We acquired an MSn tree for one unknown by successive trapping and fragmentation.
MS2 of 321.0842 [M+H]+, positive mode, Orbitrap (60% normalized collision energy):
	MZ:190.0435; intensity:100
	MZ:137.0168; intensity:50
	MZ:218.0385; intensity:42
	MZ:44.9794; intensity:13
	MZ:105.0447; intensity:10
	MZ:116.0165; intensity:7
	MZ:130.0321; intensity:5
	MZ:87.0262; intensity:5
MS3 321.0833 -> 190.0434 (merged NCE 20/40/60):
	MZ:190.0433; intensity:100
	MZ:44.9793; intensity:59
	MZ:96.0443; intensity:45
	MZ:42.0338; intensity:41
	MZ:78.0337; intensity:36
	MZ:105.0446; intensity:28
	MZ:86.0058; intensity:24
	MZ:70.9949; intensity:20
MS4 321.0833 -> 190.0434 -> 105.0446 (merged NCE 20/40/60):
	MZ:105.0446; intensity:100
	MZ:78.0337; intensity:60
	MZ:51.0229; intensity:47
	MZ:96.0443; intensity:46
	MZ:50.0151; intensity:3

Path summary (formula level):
C14H17N4OS2+ -(C5H9NOS)-> C9H8N3S+
1. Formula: C14H16N4OS2
2. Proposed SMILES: c1cccnc1Nc1nc(C)c(C(=O)N2CCSCC2)s1
3. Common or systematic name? N-[4-METHYL-5-(THIOMORPHOLINE-4-CARBONYL)-1,3-THIAZOL-2-YL]PYRIDIN-2-AMINE
